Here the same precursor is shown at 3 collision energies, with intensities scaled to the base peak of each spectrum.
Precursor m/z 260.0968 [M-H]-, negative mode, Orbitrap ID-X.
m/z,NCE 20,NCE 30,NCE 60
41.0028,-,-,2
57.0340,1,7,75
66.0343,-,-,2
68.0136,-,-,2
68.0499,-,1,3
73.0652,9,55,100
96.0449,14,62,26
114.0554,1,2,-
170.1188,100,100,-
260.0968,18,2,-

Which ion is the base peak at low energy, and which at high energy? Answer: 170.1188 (C9H16NO2-) and 73.0652 (C4H9O-), respectively.
Interpreted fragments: 170.1188 C9H16NO2-, 96.0449 C5H6NO-, 73.0652 C4H9O-, 57.0340 C3H5O-
From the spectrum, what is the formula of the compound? C11H19NO4S
Class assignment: Organic acids and derivatives / Carboxylic acids and derivatives
Give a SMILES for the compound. CC(C)(C)OC(=O)N1CSC(C)(C)C1C(=O)O
